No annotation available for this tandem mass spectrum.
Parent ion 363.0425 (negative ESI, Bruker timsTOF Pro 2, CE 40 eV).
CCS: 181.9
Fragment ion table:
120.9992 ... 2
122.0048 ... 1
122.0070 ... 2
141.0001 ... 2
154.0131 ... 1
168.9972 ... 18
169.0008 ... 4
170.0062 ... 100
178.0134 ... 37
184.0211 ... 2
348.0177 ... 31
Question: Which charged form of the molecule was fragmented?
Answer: [M-H]-
Question: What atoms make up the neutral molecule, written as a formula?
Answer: C17H11F3N2O2S
Question: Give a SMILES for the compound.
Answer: COc1c(F)cc(NC(=O)c2cnc(-c3ccccc3F)s2)cc1F
